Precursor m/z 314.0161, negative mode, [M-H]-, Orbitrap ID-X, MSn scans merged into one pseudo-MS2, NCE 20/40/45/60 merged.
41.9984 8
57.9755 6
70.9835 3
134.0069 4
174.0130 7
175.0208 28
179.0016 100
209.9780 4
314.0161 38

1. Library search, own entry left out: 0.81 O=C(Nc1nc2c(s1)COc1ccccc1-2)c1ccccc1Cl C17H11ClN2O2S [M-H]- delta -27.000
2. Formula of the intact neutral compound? C15H10ClN3OS
3. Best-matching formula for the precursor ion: C15H9ClN3OS-
4. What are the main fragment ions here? 175.0208 C8H5N3S-, 174.0130 C8H4N3S-, 41.9984 CNO-
5. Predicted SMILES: O=C(Nc1nc(-c2ccncc2)cs1)c1cccc(Cl)c1
